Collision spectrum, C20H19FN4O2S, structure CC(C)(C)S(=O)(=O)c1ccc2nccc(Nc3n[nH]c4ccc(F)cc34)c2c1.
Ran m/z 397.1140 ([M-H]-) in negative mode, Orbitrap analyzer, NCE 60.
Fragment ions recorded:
<pre>
120.0250[0.43]
135.0360[0.02]
220.0559[0.02]
222.0715[0.03]
228.0683[0.02]
247.0672[0.02]
248.0747[0.02]
262.0649[0.05]
275.0729[0.66]
276.0804[1.00]
277.0883[0.17]
280.0754[0.07]
290.0597[0.08]
291.0675[0.44]
293.0831[0.03]
</pre>
